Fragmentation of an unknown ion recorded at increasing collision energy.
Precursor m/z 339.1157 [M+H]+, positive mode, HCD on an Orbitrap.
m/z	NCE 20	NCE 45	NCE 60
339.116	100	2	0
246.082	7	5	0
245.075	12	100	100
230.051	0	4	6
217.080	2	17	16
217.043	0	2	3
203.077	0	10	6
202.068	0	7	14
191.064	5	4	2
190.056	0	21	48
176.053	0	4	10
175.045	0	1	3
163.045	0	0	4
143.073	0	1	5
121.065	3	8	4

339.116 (C19H19N2O2S+) is most intense at low collision energy but is overtaken by 245.075 (C13H13N2OS+) at high collision energy.
Determine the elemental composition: C19H18N2O2S. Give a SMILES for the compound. Cc1nc(-c2ccc(NC(=O)C(C)Oc3ccccc3)cc2)cs1.
